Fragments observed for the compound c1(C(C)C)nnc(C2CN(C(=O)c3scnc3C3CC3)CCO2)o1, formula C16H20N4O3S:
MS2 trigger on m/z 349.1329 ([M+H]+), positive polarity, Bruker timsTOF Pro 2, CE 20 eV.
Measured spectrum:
{"mzs": [124.0220, 152.0170, 154.0128, 195.0596, 196.1087, 349.1334], "intensities": [9, 100, 5, 5, 11, 45]}
Ion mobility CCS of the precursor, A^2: 181.9
